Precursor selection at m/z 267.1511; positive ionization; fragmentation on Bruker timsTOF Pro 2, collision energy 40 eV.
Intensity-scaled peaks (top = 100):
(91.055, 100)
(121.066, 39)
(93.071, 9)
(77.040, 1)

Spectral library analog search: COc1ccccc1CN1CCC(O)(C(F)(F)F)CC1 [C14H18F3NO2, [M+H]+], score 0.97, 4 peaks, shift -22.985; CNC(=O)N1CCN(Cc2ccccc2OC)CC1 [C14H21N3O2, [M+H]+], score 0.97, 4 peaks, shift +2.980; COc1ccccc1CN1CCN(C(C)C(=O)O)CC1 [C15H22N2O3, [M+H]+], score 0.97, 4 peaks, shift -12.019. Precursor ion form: [M+H]+. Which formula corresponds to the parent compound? C14H19FN2O2. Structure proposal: COc1ccccc1CN(C)C(=O)C1(F)CCNC1.
